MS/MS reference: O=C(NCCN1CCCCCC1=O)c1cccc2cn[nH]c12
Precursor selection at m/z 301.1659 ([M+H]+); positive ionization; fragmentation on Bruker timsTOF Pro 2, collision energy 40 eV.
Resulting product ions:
strong (>30%): 140.1076 [C8H14NO+] 145.0406 [C8H5N2O+]
medium (5-30%): 117.0453 [C7H5N2+] 139.1238 [C8H15N2+] 144.0563 [C8H6N3+] 188.0826 [C10H10N3O+]
weak (<5%): 90.0349 112.1128 [C7H14N+]
